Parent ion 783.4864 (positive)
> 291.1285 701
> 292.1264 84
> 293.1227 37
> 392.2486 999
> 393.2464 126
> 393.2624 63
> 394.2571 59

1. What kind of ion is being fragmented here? [2M+H]+
2. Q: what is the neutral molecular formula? C20H33N5OS
3. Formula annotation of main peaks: 392.2486 C20H34N5OS+; 291.1285 C14H19N4OS+
4. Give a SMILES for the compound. CCN(CCC1CCN(Cc2cc(=O)n3nc(C)sc3n2)CC1)CC(C)C
5. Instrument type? Bruker timsTOF Pro 2
6. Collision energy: 40 eV
7. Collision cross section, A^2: 287.7
